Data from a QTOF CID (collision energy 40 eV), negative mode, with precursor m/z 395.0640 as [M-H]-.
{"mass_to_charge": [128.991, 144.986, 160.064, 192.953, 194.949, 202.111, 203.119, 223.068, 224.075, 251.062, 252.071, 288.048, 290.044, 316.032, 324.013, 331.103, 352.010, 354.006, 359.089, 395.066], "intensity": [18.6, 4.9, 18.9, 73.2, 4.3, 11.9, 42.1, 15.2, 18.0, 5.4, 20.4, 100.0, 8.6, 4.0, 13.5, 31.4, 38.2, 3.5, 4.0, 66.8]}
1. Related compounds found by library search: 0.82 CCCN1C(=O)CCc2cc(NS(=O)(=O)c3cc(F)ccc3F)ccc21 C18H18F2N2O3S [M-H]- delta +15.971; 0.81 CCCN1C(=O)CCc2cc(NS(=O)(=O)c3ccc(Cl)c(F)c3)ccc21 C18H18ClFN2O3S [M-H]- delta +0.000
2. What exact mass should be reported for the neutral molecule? 396.0711
3. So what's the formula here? C18H18ClFN2O3S
4. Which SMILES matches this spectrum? O=C1CCc2cc(NS(=O)(=O)c3cc(F)ccc3Cl)ccc2N1CCC
